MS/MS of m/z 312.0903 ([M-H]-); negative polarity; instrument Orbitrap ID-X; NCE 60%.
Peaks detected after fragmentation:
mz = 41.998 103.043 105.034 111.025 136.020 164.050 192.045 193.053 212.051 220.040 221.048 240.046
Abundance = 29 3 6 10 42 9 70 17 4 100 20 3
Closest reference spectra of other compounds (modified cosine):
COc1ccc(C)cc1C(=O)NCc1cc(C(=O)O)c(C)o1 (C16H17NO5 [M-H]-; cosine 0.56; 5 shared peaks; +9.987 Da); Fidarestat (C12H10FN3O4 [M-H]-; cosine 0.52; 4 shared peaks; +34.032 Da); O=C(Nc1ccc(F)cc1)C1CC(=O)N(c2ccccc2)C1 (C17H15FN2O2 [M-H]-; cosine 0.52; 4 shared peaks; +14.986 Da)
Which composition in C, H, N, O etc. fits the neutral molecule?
C15H12FN5O2
Key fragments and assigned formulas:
192.045 C13H6NO-; 136.020 C7H3FNO-; 41.998 CNO-
Which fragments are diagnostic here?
41.998 = cyanate
Total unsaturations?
12
Please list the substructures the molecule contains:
amide; methoxy; benzene ring; aryl fluoride
Tentative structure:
COc1ccc(C(=O)Nc2cccc(-c3nn[nH]n3)c2)c(F)c1
